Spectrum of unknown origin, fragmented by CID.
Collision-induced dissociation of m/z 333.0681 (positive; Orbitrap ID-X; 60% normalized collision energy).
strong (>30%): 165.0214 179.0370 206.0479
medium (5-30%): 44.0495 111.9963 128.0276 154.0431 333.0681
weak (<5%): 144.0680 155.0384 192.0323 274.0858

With [M+H]+ as the ion type, we get M = 333.0681 - 1.0073 = 332.0608.
Formula: C14H13ClN6S, -0.8 ppm, RDBE 11 (one of 55 candidates at 5 ppm).
Assign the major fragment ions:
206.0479 C10H9ClN3+, loss of C4H5N3S
165.0214 C8H6ClN2+, loss of C6H8N4S
155.0384 C5H7N4S+, loss of C9H7ClN2
154.0431 C6H8N3S+, loss of C8H6ClN3
128.0276 C4H6N3S+, loss of C10H8ClN3
111.9963 C3H2N3S+, loss of C11H12ClN3
44.0495 C2H6N+, loss of C12H8ClN5S
Fragment-to-structure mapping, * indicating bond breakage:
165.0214 *c1ncnc2ccc(Cl)cc12
154.0431 *CCN(CC*)c1cnsn1
This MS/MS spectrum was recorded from Clc1ccc2ncnc(N3CCN(c4cnsn4)CC3)c2c1, which has the formula C14H13ClN6S.
